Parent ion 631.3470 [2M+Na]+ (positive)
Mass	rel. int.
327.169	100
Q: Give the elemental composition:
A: C17H24N2O3
Q: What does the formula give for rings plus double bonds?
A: 7
Q: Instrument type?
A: Bruker timsTOF Pro 2
Q: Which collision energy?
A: 40 eV
Q: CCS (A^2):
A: 247.3
